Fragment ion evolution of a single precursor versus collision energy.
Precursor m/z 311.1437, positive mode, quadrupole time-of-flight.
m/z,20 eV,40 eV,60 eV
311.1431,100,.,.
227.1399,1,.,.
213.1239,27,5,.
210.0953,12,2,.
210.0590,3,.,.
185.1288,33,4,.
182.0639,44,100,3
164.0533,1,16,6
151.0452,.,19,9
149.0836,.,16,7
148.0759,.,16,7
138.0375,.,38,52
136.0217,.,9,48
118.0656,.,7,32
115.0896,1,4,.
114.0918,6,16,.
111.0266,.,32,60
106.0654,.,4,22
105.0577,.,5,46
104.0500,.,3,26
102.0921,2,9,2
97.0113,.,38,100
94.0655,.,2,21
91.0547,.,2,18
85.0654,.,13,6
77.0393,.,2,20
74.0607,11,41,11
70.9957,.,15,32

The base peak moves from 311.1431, C15H23N2O3S+, at the lowest energy to 97.0113, C5H5S+, at the highest.
ADDUCT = [M+H]+
FRAGMENTS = 213.1239 C10H17N2O3+, 185.1288 C9H17N2O2+, 182.0639 C9H12NOS+, 164.0533 C9H10NS+, 151.0452 C8H9NS+, 149.0836 C9H11NO+, 148.0759 C9H10NO+, 138.0375 C7H8NS+
FORMULA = C15H22N2O3S
SMILES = C1CCC(CNC(=O)CN2CCOC(c3cccs3)C2)O1
